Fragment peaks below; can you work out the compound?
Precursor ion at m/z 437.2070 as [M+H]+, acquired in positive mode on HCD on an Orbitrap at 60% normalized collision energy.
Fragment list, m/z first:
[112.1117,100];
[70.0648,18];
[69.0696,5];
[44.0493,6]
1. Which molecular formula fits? C25H28N2O5
2. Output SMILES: COc1ccc(-c2c(NC(=O)CN3CCC(C)CC3)oc3ccccc3c2=O)cc1OC
